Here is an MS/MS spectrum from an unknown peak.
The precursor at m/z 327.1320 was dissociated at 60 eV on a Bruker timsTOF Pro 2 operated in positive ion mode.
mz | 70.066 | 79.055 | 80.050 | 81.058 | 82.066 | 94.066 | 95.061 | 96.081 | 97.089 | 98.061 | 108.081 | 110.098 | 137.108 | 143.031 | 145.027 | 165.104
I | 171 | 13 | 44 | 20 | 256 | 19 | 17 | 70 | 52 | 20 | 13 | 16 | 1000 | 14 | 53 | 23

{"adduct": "[M+H]+", "formula": "C16H17F3N2O2", "smiles": "CC(C)(Oc1ccc(C(F)(F)F)cc1)C(=O)N1CC(CC#N)C1"}
